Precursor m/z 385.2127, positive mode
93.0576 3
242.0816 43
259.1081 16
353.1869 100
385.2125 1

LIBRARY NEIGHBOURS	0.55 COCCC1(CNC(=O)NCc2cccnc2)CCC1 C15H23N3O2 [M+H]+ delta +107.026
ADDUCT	[M+H]+
CANDIDATE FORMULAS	C22H28N2O4 (+1.3 ppm), C13H33N6O3PS (-4.7 ppm), C15H33FN4O2S2 (+6.6 ppm); 66 CHNOPSFCl formulas within 10 ppm
FORMULA	C22H28N2O4
SMILES	c1cc(COc2cc(C(=O)NCC3(OC)CCCCC3)ccc2OC)ccn1
INSTRUMENT	Bruker timsTOF Pro 2
COLLISION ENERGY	20 eV
CCS	188.4
